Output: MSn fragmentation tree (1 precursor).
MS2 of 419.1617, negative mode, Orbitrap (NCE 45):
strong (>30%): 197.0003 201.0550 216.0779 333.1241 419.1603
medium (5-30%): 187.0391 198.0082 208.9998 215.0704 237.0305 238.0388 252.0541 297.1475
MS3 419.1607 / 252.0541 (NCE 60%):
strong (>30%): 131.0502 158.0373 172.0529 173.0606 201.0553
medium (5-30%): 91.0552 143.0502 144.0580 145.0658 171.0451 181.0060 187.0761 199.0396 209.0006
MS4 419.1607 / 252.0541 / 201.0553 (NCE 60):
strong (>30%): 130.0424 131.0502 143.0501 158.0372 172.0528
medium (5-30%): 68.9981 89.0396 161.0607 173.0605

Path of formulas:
C23H28ClO5-, minus C10H15O2 gives C13H13ClO3-, minus CH4Cl gives C12H9O3-
State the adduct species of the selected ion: [M-H]-
Based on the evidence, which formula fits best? C23H29ClO5
Inferred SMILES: CC(=CCc1c(O)c(Cl)c(C)c(C=O)c1O)CCC=C(C)C1CC(=O)C(C)(C)O1
What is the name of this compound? Ascofuranone
Natural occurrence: Septoria viciae, Ascochyta viciae and others
